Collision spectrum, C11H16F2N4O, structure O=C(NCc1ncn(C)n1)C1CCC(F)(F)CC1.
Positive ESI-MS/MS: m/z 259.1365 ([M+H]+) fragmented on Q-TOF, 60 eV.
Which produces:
5-30%: 69.045, 97.046 | >30%: 79.055 [C6H7+], 77.039 [C6H5+], 96.056 [C4H6N3+], 99.061 [C6H8F+]
Ion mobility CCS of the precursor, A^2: 160.9
